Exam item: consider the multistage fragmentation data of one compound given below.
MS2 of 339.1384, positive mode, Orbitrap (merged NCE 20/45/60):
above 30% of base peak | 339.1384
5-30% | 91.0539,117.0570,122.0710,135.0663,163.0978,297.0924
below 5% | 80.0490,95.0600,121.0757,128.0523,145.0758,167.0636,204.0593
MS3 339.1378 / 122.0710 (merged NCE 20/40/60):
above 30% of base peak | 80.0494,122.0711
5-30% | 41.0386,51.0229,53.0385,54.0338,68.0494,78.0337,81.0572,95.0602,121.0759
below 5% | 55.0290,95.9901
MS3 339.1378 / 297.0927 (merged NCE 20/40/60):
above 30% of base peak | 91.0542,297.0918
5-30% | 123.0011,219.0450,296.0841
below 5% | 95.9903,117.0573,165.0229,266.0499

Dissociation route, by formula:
C17H19N6S+, minus C3H6 gives C14H13N6S+
Question: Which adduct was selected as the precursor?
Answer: [M+H]+
Question: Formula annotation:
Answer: C17H18N6S
Question: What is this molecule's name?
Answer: 3-benzyl-6-(1-methyl-3-propyl-1H-pyrazol-5-yl)[1,2,4]triazolo[3,4-b][1,3,4]thiadiazole
Question: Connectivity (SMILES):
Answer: c1cccc(Cc2nnc3sc(-c4cc(CCC)nn4C)nn23)c1
